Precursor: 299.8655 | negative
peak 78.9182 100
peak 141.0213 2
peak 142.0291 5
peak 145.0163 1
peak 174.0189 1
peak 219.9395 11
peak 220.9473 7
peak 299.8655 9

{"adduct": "[M-H]-", "formula": "C9H5Br2NO", "neutral_losses": "Br (a bromine radical) to 220.9473; BrH (hydrogen bromide) to 219.9395", "diagnostic_ions": "78.9182 = bromide", "smiles": "c1c(Br)c(Br)cc2c(C=O)c[nH]c12", "name": "5,6-Dibromo-1H-indole-3-carbaldehyde", "instrument": "Orbitrap ID-X", "collision_energy": "NCE 60%"}
